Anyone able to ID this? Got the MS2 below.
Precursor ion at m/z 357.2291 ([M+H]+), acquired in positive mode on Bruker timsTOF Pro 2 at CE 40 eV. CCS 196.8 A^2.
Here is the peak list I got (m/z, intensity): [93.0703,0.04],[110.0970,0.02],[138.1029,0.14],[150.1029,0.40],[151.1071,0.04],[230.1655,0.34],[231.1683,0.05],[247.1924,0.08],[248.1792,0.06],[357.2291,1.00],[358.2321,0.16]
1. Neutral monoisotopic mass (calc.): 356.2212
2. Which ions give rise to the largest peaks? 247.1924 C14H23N4+, 230.1655 C14H20N3+, 150.1029 C8H12N3+, 138.1029 C7H12N3+, 93.0703 C7H9+
3. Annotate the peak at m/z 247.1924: C14H23N4+
4. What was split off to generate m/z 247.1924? C6H6O2
5. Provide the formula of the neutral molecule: C20H28N4O2
6. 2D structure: C(=O)(NC12CCCC1N(c1cc(C)nc(CC)n1)CC2)C1C2COCC21
